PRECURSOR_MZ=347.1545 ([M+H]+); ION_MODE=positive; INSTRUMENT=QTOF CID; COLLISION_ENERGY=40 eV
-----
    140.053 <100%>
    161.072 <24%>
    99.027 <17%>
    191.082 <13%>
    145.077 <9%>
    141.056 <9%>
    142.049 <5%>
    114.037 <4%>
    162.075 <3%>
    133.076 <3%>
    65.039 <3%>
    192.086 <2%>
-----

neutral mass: 346.1463
formula: C17H22N4O2S
smiles: Cc1nc(C)c(C(C)NC(=O)c2cccnc2N2CCOCC2)s1
